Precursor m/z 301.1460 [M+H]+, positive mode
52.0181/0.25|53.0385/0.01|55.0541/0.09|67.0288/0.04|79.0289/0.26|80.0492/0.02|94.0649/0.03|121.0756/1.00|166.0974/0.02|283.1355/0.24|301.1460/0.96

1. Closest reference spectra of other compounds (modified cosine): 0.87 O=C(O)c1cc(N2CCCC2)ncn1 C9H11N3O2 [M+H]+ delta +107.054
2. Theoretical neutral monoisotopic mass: 300.1386
3. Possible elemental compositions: C16H17FN4O (+0.3 ppm), C12H22F2O6 (+0.9 ppm), C8H24N6O2S2 (-5.0 ppm); 15 CHNOPSFCl formulas within 5 ppm
4. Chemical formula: C16H17FN4O
5. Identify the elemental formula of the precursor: C16H18FN4O+
6. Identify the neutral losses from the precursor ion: H2O (water) to 283.1355
7. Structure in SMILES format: Cc1ccc(NC(=O)c2cc(N3CCCC3)ncn2)cc1F
8. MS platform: Orbitrap ID-X, MSn scans merged into one pseudo-MS2
9. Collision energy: NCE 20/40/45/60 merged
